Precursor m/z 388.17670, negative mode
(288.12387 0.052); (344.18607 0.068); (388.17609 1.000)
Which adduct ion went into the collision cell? [M-H]-. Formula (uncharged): C22H23N5O2. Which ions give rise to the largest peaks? 344.18607 C21H22N5-; 288.12387 C17H14N5-. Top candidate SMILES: O=C(O)c1cccc(Nc2ccnc(Nc3ccc(N4CCCCC4)cc3)n2)c1. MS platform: Orbitrap ID-X. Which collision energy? NCE 20.
